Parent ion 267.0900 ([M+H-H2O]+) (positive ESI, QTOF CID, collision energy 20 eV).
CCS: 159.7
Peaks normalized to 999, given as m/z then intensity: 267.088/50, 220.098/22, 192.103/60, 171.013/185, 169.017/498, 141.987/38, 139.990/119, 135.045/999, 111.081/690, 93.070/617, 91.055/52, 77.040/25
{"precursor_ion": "C13H16ClN2O2+", "fragments": "135.045 C8H7O2+, 111.081 C7H11O+, 93.070 C7H9+", "formula": "C13H17ClN2O3", "groups": "carboxylic acid, amide, pyridine, aryl chloride", "smiles": "CC(C)CC(CNC(=O)c1ccc(Cl)cn1)C(=O)O"}
